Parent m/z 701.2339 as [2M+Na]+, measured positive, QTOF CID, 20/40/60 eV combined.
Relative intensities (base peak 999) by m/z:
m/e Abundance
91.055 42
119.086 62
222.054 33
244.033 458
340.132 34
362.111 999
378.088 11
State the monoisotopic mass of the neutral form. 339.1219
Formula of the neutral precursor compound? C18H17N3O4
Output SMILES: CCC(OC(=O)c1cnc2c(c1)c(=O)[nH]c(=O)n2C)c1ccccc1
